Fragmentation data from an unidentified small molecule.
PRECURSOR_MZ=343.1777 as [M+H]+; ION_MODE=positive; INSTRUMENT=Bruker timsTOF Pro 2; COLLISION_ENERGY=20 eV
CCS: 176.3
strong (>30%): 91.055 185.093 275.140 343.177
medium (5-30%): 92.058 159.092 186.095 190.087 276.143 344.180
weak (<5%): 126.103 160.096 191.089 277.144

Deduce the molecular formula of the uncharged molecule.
C18H22N4O3
What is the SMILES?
CC(Cn1cccn1)NC(=O)C1COCC(=O)N1Cc1ccccc1
